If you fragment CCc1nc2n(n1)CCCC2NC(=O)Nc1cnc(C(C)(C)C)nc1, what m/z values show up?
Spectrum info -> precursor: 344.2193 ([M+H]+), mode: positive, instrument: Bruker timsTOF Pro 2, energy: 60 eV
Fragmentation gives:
150.103 100
163.074 80
178.098 76
148.051 37
162.067 24
122.035 20
135.043 15
137.096 14
83.061 9
152.118 9
137.071 8
122.072 7
136.088 5
68.050 4
96.056 3
95.024 3
Collision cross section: 192.6
